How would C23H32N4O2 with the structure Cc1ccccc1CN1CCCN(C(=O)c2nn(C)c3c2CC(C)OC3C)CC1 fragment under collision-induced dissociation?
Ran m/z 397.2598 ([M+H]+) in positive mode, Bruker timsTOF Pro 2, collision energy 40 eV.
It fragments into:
77.039;4(C6H5+) 79.054;3(C6H7+) 103.054;2(C8H7+) 105.070;100(C8H9+) 149.071;4(C8H9N2O+) 191.081;5(C10H11N2O2+) 193.098;35(C10H13N2O2+) 236.140;5(C12H18N3O2+) 250.155;9(C13H20N3O2+) 291.181;6(C15H23N4O2+) 293.198;3(C15H25N4O2+).
